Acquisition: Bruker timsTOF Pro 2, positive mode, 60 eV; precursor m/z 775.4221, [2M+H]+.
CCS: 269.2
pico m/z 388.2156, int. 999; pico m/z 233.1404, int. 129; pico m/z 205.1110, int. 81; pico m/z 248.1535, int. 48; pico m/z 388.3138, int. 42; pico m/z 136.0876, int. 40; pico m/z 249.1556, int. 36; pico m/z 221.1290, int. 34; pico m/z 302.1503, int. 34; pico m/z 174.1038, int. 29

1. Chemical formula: C20H26FN5O2
2. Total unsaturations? 10
3. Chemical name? 4-[(3R)-3-{[(3-fluoro-5-methoxyphenyl)methyl]amino}pyrrolidin-1-yl]-N,5,6-trimethylpyrimidine-2-carboxamide
4. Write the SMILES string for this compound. CNC(=O)c1nc(C)c(C)c(N2CCC(NCc3cc(F)cc(OC)c3)C2)n1
